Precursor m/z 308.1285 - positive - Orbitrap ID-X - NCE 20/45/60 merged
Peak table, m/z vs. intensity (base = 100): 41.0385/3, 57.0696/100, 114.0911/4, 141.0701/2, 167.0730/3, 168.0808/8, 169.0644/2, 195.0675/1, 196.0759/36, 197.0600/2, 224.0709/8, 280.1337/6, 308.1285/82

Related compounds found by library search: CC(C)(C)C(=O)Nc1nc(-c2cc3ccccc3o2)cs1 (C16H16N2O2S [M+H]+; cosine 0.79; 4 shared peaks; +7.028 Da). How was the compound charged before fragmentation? [M+H]+. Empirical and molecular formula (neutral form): C19H17NO3. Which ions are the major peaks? 196.0759 C13H10NO+, 168.0808 C12H10N+, 57.0696 C4H9+. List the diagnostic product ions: 57.0696 = butyl cation. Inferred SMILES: CC(C)(C)C(=O)Nc1ccc2c(c1)C(=O)C(=O)c1ccccc1-2. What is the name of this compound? Propanamide, N-(9,10-dihydro-9,10-dioxo-2-phenanthrenyl)-2,2-dimethyl-.
